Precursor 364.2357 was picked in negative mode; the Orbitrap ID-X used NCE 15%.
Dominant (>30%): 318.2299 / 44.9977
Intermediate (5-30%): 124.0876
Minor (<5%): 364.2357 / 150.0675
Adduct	[M+HCOO]-
Neutral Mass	319.2372
Formula	C17H29N5O
Neutral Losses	CH2O2 (formic acid from the adduct) to 318.2299
Smiles	CCc1cc(CNC(=O)NC2CCN(C3CCCC3)CC2)[nH]n1
